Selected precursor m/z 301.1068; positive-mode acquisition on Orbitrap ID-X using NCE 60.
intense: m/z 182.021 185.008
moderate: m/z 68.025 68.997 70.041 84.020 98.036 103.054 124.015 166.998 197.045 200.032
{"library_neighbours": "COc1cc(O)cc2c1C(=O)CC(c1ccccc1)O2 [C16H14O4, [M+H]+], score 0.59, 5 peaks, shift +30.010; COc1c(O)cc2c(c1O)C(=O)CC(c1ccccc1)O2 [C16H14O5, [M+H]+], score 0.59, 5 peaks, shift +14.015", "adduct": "[M+H]+", "neutral_mass": "300.0998", "formula": "C17H16O5", "fragments": "197.045 C9H9O5+; 182.021 C8H6O5+; 124.015 C6H4O3+; 103.054 C8H7+", "class": "Phenylpropanoids and polyketides > Linear 1,3-diarylpropanoids > Cinnamylphenols", "smiles": "COc1cc(O)c(O)c(OC)c1C(=O)C=Cc1ccccc1"}
